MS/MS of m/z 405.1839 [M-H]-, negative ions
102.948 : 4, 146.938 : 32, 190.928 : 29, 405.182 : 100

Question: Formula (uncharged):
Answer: C23H31ClO4
Question: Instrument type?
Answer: Orbitrap ID-X
Question: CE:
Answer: NCE 20
